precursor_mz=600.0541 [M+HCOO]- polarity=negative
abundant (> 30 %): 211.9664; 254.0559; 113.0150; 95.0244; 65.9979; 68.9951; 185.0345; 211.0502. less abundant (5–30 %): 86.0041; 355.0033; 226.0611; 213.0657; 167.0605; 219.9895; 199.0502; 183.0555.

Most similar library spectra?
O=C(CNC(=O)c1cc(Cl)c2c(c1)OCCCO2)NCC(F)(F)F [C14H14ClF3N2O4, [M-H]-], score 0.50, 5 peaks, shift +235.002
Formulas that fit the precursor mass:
C14H26ClF3NO12PS (+0.9 ppm), C22H17Cl2F6N3O3 (+1.4 ppm), C15H19ClF4N5O9P (+2.5 ppm), C36H11ClFN3O (-2.8 ppm), C29H18NO7PS (+3.1 ppm); 352 CHNOPSFCl formulas within 5 ppm
Formula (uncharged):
C22H17Cl2F6N3O3
Please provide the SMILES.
Cc1cc(C2=NOC(c3cc(Cl)cc(Cl)c3)(C(F)(F)F)C2)ccc1C(=O)NCC(=O)NCC(F)(F)F
Which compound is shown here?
Fluralaner
Instrument:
Orbitrap ID-X
Which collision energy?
60% (normalized)
